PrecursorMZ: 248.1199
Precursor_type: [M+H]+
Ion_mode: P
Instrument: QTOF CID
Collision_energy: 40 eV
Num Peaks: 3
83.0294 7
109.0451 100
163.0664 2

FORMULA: C13H14FN3O
PRECURSOR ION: C13H15FN3O+
SMILES: Fc1ccc(CNCc2noc(C3CC3)n2)cc1
NAME: [(5-cyclopropyl-1,2,4-oxadiazol-3-yl)methyl][(4-fluorophenyl)methyl]amine
